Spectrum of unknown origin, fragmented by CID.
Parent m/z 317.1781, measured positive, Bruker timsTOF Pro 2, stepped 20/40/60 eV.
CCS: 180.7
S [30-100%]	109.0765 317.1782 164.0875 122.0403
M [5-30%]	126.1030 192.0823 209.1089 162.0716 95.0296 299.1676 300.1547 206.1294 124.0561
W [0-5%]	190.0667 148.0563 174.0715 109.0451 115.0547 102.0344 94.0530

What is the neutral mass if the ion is [M+H]+? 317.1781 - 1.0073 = 316.1708 Da.
Got 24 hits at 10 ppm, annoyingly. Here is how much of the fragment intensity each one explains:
C14H22F2N4O2 -0.8 ppm, 84%
C17H21FN4O +2.8 ppm, 97%
C10H18F2N10 +7.7 ppm, 81%
C14H25FN4OS -7.9 ppm, 84%
Given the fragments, C17H21FN4O is the most plausible formula (+2.8 ppm; RDBE 9).
Fragments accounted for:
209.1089 C11H14FN2O+, loss of C6H8N2
192.0823 C11H11FNO+, loss of C6H11N3
164.0875 C10H11FN+, loss of C7H11N3O
162.0716 C10H9FN+, loss of C7H13N3O
126.1030 C6H12N3+, loss of C11H10FNO
122.0403 C7H5FN+, loss of C10H17N3O
109.0765 C6H9N2+, loss of C11H13FN2O
Fragments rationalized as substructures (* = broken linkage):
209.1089 *NC(=O)C1CCN(c2ccccc2F)C1
192.0823 *C(=O)C1CCN(c2ccccc2F)C1
164.0875 *C1CCN(c2ccccc2F)C1
162.0716 *C1CCN(c2ccccc2F)C1
Assigned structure CCc1cc(CNC(=O)C2CCN(c3ccccc3F)C2)[nH]n1; molecular formula C17H21FN4O.
